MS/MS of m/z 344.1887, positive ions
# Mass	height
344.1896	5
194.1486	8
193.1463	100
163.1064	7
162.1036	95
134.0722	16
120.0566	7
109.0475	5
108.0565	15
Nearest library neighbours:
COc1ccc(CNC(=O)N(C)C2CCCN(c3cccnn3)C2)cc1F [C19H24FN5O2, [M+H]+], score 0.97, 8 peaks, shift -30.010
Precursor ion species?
[M+H]+
What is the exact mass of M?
343.1808
Candidate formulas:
C15H23F2N5O2 (-1.6 ppm), C18H22FN5O (+1.7 ppm), C14H30FNO5S (-4.2 ppm), C13H22F5N5 (+5.5 ppm), C13H29NO9 (-8.2 ppm); 36 CHNOPSFCl formulas within 10 ppm
What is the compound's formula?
C18H22FN5O
Write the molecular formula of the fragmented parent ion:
C18H23FN5O+
Ring/double-bond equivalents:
10
What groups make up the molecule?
urea; benzene ring; piperidine; aryl fluoride
Annotation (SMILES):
CN(C(=O)NCc1cccc(F)c1)C1CCCN(c2cccnn2)C1
Instrument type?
Bruker timsTOF Pro 2
Collision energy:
stepped 20/40/60 eV
Collision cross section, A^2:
182.8
